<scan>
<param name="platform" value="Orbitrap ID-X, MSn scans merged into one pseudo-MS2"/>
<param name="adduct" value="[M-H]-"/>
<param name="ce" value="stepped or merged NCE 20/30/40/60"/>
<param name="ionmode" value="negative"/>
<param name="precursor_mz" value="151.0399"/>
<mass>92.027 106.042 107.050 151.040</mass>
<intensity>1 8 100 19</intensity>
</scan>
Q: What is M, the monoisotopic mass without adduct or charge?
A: 152.0473
Q: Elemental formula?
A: C8H8O3
Q: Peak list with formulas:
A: 107.050 C7H7O-, 106.042 C7H6O-
Q: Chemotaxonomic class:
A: Benzene and substituted derivatives / Benzoic acids and derivatives
Q: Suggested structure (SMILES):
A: Cc1cccc(C(=O)O)c1O
Q: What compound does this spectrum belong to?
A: 3-Methylsalicylic acid
Q: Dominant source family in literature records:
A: Rutaceae
